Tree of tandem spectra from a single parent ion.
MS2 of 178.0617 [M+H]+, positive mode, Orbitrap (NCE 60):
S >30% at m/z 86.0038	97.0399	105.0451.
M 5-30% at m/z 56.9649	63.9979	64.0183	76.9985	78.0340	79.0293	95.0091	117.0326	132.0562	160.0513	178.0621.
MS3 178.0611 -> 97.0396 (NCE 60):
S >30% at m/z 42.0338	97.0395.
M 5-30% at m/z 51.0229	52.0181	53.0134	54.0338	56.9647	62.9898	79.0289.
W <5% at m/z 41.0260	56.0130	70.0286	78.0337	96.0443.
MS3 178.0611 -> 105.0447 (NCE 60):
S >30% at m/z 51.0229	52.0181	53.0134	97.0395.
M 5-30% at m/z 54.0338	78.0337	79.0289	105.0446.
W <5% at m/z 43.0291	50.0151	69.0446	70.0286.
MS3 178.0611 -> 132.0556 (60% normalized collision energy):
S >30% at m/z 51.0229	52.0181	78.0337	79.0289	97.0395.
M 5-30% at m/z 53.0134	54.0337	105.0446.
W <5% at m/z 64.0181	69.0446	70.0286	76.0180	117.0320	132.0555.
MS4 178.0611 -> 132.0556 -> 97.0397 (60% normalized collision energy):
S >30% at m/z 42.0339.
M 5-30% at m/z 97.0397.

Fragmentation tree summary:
C8H8N3O2+ -(CH2O2)-> C7H6N3+
{"formula": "C8H7N3O2", "smiles": "Cc1nn2cccnc2c1C(=O)O"}
